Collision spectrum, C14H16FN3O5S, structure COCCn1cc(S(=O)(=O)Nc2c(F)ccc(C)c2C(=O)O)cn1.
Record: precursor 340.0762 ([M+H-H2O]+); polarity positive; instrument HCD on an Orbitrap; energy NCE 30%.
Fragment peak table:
strong (>30%): 59.0492 [C3H7O+] 79.0213 149.0965 176.9902 189.0337 207.0444 217.0782 244.0894
